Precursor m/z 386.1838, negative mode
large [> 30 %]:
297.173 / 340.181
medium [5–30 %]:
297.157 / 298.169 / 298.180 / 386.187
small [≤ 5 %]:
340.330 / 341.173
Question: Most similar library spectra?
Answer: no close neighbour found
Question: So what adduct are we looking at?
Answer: [M+HCOO]-
Question: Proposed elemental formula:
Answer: C18H23N5O2
Question: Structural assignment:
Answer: NC(=O)NC1(c2nc(-c3cccc(CN4CCCCC4)c3)no2)CC1
Question: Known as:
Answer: [1-(3-{3-[(piperidin-1-yl)methyl]phenyl}-1,2,4-oxadiazol-5-yl)cyclopropyl]urea
Question: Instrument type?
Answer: Bruker timsTOF Pro 2
Question: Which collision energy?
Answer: 20 eV
Question: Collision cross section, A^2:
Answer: 280.6
